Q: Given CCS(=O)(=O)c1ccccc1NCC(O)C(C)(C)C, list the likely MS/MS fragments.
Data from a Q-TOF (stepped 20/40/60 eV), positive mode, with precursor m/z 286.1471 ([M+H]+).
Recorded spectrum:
80.050 (8) C5H6N+, 92.050 (7) C6H6N+, 109.011 (7) C6H5S+, 119.037 (6), 124.022 (18) C6H6NS+, 134.007 (5) C7H4NS+, 140.017 (5) C6H6NOS+, 152.017 (9) C7H6NOS+, 198.060 (100) C9H12NO2S+, 212.075 (26) C10H14NO2S+, 268.137 (7) C14H22NO2S+, 286.148 (10) C14H24NO3S+
Collision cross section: 166.0
